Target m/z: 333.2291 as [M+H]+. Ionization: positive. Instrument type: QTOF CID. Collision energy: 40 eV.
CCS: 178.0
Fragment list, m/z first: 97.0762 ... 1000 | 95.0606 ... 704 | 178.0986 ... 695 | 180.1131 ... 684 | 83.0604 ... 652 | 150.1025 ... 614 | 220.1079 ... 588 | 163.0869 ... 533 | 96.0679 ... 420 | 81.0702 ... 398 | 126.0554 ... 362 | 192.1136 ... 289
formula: C18H28N4O2
smiles: Cn1ccnc1C1C(NC2COC(C)(C)C2)CCC(=O)N1C1CC1
